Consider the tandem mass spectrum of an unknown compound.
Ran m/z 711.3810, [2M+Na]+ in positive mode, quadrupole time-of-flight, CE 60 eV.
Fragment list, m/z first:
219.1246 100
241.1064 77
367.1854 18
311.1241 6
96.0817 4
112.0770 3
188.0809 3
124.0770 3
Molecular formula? C17H24N6O2
SMILES: CC(C)(C)c1noc(CN2CCC(C(=O)Nc3ncccn3)CC2)n1
Name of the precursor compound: 1-[(3-tert-butyl-1,2,4-oxadiazol-5-yl)methyl]-N-(pyrimidin-2-yl)piperidine-4-carboxamide
